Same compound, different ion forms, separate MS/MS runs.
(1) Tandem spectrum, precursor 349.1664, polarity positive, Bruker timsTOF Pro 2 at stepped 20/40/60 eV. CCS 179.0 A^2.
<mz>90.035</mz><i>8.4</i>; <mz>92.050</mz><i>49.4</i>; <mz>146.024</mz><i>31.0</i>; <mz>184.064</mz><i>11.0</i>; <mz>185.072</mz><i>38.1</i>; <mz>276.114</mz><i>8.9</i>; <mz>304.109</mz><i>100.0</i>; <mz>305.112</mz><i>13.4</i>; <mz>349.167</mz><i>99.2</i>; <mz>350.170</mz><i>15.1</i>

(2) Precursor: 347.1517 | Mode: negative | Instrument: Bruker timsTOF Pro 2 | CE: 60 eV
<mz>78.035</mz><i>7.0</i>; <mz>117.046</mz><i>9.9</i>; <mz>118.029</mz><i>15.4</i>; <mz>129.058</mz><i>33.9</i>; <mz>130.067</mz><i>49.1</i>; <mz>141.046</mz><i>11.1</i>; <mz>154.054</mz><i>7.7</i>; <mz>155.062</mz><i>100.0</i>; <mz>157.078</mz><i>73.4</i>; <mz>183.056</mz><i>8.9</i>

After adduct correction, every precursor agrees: 348.1591 from 349.1664 as [M+H]+; 348.1590 from 347.1517 as [M-H]-.
Elemental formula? C20H20N4O2. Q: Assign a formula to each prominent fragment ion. from the [M+H]+ precursor, 304.109 C18H14N3O2+; 185.072 C11H9N2O+; 184.064 C11H8N2O+; 146.024 C8H4NO2+; 92.050 C6H6N+. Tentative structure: CCNC(=O)c1cccc(NC(=O)c2cccn2Cc2cccnc2)c1. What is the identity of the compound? N-[3-(ethylcarbamoyl)phenyl]-1-[(pyridin-3-yl)methyl]-1H-pyrrole-2-carboxamide.
